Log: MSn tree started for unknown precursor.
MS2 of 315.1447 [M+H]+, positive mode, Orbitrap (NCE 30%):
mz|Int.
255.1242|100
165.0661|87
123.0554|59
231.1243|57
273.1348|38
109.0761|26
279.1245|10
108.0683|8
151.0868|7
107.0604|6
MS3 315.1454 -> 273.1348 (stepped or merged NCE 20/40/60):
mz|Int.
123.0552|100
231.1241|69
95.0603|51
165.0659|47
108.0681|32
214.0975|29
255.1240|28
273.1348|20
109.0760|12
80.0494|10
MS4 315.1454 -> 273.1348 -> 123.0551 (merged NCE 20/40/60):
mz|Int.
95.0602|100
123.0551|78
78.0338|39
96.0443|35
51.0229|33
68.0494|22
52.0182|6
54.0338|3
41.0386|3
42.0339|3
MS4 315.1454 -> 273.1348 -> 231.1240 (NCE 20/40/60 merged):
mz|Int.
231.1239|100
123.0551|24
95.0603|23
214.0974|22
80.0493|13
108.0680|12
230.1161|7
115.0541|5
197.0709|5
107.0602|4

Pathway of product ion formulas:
C16H19N4O3+ -(C2H2O)-> C14H17N4O2+ -(C8H10N2O)-> C6H7N2O+
C16H19N4O3+ -(C2H2O)-> C14H17N4O2+ -(C2H2O)-> C12H15N4O+
What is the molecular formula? C16H18N4O3. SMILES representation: CC(=O)Nc1ccc(Oc2ccc(NC(C)=O)c(N)c2)cc1N.
